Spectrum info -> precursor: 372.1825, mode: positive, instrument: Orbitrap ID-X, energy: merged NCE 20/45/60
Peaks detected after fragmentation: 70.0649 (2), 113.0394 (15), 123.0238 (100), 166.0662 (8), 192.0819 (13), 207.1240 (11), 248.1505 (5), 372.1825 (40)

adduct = [M+H]+
formula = C19H22FN5O2
groups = amide; benzene ring; piperazine; morpholine; pyrimidine; aryl fluoride
smiles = O=C(c1cccc(F)c1)N1CCN(c2cc(N3CCOCC3)ncn2)CC1
